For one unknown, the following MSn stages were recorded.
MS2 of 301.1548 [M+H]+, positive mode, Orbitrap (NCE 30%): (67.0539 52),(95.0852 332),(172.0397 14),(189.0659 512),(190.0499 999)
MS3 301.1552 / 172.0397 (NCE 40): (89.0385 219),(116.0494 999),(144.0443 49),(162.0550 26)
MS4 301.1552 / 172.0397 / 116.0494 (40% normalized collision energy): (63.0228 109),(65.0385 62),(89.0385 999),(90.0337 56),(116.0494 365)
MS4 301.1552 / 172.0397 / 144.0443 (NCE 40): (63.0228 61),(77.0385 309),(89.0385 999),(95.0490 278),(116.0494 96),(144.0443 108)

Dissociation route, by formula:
C17H21N2O3+, minus C7H15NO gives C10H6NO2+, minus C2O2 gives C8H6N+
C17H21N2O3+, minus C7H15NO gives C10H6NO2+, minus CO gives C9H6NO+
What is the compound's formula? C17H20N2O3
Canonical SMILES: O=C(NC1CCC(CO)CC1)c1coc(-c2ccccc2)n1
